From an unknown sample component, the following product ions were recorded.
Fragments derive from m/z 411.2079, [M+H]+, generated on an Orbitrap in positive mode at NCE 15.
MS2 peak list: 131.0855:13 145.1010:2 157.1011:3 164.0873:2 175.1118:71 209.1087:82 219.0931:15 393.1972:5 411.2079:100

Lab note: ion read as [M+H]+, so M = 411.2079 - 1.0073 = 410.2006 Da.
Elemental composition C24H27FN2O3 (+0.1 ppm, RDBE 12), picked from 49 formulas within 5 ppm.
Working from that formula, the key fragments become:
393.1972 C24H26FN2O2+, loss of water (H2O)
219.0931 C12H12FN2O+, loss of C12H16O2
209.1087 C11H14FN2O+, loss of C13H14O2
175.1118 C12H15O+, loss of C12H13FN2O2
157.1011 C12H13+, loss of C12H15FN2O3
131.0855 C10H11+, loss of C14H17FN2O3
These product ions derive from Cc1ccccc1C1(C(=O)NC2CCCN(c3ccccc3F)C2=O)CCOCC1, molecular formula C24H27FN2O3.
